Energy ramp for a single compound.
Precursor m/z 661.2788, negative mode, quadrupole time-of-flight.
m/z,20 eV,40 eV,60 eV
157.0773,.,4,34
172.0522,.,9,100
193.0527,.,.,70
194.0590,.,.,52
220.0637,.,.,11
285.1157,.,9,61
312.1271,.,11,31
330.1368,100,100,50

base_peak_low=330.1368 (C19H16N5O-); base_peak_high=172.0522 (C9H6N3O-)
Adduct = [2M-H]-
Fragments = 330.1368 C19H16N5O-; 312.1271 C19H14N5-; 285.1157 C18H13N4-; 220.0637 C12H6N5-; 193.0527 C11H5N4-; 172.0522 C9H6N3O-; 157.0773 C10H9N2-
Formula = C19H17N5O
Smiles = CNc1ccc(C#N)cc1NC(=O)c1cnn(Cc2ccccc2)c1
